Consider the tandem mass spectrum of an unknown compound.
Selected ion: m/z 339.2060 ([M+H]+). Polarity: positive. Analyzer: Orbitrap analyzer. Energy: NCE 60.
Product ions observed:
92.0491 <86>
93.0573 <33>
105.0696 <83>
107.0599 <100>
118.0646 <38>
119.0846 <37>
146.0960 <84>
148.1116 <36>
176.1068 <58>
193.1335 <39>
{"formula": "C21H26N2O2", "smiles": "Cc1ccccc1CCC(=O)NC(c1cccnc1)C1CCOCC1"}
